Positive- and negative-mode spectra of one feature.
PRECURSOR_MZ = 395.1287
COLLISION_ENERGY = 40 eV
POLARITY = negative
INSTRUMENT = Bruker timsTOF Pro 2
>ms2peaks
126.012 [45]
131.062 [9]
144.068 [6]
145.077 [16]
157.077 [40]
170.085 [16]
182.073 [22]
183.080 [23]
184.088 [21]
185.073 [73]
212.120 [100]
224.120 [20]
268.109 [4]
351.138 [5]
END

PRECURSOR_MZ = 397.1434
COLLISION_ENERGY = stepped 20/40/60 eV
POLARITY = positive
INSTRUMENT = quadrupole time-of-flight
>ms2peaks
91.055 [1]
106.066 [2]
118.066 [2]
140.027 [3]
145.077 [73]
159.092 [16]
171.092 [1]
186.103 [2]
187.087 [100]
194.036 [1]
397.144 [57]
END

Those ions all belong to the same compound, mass 396.1360 from 395.1287 as [M-H]-; 396.1361 from 397.1434 as [M+H]+.
Formula: C21H21ClN4O2
Fragments: from the [M+H]+ precursor, 187.087 C11H11N2O+, 159.092 C10H11N2+, 145.077 C9H9N2+
Smiles: Cc1cccc2[nH]c(CCC(=O)NC3CCN(c4cccc(Cl)c4)C3=O)nc12
